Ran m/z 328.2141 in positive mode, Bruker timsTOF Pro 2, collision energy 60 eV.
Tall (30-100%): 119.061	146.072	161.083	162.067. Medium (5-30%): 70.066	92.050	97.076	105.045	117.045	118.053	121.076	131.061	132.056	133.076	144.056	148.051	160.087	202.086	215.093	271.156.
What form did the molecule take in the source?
[M+H]+
Enter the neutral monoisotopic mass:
327.2059
Which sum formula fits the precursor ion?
C18H26N5O+
m/z 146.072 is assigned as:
C8H8N3+
Formula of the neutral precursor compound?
C18H25N5O
Structural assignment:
CN1CCN(c2ccc(-c3noc(CCC4(C)CC4)n3)nc2)CC1
